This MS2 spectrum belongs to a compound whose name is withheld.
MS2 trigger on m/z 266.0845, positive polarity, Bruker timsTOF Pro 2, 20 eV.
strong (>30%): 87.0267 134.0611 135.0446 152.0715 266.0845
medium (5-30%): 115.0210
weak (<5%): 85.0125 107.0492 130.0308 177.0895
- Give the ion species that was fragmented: [M+H]+
- Empirical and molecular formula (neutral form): C13H15NO3S
- Best-matching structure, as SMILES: O=C(O)c1ccc(CNC(=O)C2CCSC2)cc1
- Compound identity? 4-{[(thiolan-3-yl)formamido]methyl}benzoic acid
